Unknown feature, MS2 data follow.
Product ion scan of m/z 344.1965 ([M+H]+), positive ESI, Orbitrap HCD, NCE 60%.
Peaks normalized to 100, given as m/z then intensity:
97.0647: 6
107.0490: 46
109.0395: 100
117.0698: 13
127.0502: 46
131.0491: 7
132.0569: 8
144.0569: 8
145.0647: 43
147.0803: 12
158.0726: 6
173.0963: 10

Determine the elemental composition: C19H25N3O3. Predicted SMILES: CCOc1ccc(C2(CNC(=O)c3ccn(C)n3)CCOCC2)cc1. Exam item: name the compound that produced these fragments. N-{[4-(4-ethoxyphenyl)oxan-4-yl]methyl}-1-methyl-1H-pyrazole-3-carboxamide.
